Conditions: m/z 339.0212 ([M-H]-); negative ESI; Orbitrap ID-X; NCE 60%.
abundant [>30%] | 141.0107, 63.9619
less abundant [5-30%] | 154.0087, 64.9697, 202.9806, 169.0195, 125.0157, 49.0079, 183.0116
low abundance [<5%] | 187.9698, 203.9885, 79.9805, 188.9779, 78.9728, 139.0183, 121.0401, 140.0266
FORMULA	C14H13ClN2O4S
SMILES	Cc1cc(S(=O)(=O)NCc2cc(Cl)ccn2)ccc1C(=O)O
